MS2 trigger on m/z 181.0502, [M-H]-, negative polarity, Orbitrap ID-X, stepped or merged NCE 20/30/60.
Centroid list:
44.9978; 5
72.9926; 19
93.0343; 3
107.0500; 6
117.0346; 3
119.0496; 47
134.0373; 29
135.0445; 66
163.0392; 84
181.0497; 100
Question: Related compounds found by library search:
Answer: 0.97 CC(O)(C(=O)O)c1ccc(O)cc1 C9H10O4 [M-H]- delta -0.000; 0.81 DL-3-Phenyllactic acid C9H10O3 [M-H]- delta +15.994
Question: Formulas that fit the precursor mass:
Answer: C7H12F2OS (-1.2 ppm), C4H11ClN4O2 (+2.3 ppm), C9H10O4 (-2.4 ppm)
Question: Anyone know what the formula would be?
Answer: C9H10O4
Question: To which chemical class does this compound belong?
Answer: Phenylpropanoic acids
Question: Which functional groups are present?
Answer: carboxylic acid, phenol, alcohol, benzene ring
Question: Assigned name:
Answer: (+-)-3-(4-Hydroxyphenyl)lactic acid
Question: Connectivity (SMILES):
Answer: O=C(O)C(O)Cc1ccc(O)cc1
